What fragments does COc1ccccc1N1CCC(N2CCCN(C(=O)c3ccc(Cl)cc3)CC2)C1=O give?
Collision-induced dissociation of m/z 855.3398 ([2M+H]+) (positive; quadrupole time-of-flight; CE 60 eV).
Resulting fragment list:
136.0763 999 C8H10NO+
265.1101 957 C14H18ClN2O+
196.0537 187 C10H11ClNO+
Collision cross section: 286.2
